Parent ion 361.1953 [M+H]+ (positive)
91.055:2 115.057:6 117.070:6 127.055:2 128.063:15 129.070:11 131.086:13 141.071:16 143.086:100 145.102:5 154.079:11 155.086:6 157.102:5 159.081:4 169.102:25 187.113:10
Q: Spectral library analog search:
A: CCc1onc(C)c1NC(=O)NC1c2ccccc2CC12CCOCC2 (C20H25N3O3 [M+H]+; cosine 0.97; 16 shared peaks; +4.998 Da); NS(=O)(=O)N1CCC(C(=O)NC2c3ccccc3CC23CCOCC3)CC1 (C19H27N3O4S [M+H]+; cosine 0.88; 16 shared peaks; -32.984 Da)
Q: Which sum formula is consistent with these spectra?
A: C20H28N2O2S
Q: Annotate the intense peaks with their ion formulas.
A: 187.113 C13H15O+; 169.102 C13H13+; 154.079 C12H10+; 143.086 C11H11+; 141.071 C11H9+; 131.086 C10H11+; 129.070 C10H9+; 128.063 C10H8+
Q: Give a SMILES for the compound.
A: CCSC1(CNC(=O)NC2c3ccccc3CC23CCOCC3)CC1
Q: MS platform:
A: Bruker timsTOF Pro 2
Q: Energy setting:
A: 40 eV
Q: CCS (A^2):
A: 182.6
